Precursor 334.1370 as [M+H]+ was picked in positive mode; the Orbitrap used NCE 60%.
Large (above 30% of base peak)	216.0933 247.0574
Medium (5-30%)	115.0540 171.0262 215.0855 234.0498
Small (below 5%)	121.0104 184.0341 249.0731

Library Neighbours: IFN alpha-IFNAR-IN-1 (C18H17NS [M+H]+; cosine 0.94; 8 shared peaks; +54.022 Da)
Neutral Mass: 333.1300
Formula: C20H19N3S
Fragments: 247.0574 C17H11S+; 234.0498 C16H10S+; 121.0104 C7H5S+
Name: N-(4,5-dihydro-1H-imidazol-2-yl)-N-[2-(1-naphthylsulfanyl)benzyl]amine
Smiles: c1ccc(Sc2cccc3ccccc23)c(CNC2=NCCN2)c1
